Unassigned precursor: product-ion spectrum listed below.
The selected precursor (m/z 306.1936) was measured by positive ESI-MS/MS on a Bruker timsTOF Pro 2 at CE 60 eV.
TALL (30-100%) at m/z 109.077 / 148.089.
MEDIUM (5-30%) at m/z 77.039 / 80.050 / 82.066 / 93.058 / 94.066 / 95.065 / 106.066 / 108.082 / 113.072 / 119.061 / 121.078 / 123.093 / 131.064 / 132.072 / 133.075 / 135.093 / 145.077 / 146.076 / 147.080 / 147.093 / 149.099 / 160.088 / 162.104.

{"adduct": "[M+H]+", "formula": "C15H23N5O2", "name": "(2R,3S)-2-(1,3-dimethyl-1H-pyrazol-4-yl)-N-{[5-(propan-2-yl)-1,3,4-oxadiazol-2-yl]methyl}oxolan-3-amine", "smiles": "C1(NCc2nnc(C(C)C)o2)CCOC1c1cn(C)nc1C"}
